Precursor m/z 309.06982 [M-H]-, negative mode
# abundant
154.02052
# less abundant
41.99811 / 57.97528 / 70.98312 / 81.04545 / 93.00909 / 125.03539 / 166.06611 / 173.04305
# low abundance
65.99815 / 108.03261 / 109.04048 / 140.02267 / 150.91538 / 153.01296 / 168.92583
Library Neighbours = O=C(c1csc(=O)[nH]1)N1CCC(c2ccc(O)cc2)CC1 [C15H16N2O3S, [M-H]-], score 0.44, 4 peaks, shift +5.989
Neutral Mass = 310.0776
Formula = C17H14N2O2S
Smiles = c12ccccc1c(C(=O)CSc1nc(=O)cc(C)[nH]1)ccc2
Instrument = Orbitrap ID-X
Collision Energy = 60% (normalized)
